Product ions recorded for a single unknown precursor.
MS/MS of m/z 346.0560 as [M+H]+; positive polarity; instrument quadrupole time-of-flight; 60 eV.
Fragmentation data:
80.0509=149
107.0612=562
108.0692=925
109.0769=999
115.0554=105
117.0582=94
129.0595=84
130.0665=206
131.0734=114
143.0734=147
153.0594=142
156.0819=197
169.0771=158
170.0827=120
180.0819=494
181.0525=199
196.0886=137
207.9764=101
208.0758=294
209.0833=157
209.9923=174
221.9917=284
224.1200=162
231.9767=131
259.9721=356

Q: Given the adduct [M+H]+, what is the neutral mass? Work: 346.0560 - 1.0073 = 345.0487 Da.
Elemental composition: C16H16BrN3O, +3.0 ppm, RDBE 10.
So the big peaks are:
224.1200 C14H14N3+, loss of C2H3BrO
221.9917 C10H9BrN+, loss of C6H8N2O
209.9923 C9H9BrN+, loss of C7H8N2O
196.0886 C12H10N3+, loss of C4H7BrO
143.0734 C10H9N+, loss of C6H8BrN2O
130.0665 C9H8N+, loss of C7H9BrN2O
109.0769 C6H9N2+, loss of C10H8BrNO
108.0692 C6H8N2+, loss of C10H9BrNO
107.0612 C6H7N2+, loss of C10H10BrNO
Cleaved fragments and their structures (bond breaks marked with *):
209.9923 *N1CCCc2cc(Br)ccc21
130.0665 *c1ccc2c(c1)CCCN2*
109.0769 *c1cc(C)nc(C)n1
108.0692 *c1cc(C)nc(C)n1
Identity: 6-bromo-1-(2,6-dimethylpyrimidine-4-carbonyl)-1,2,3,4-tetrahydroquinoline, C16H16BrN3O, structure Cc1cc(C(=O)N2CCCc3cc(Br)ccc32)nc(C)n1.
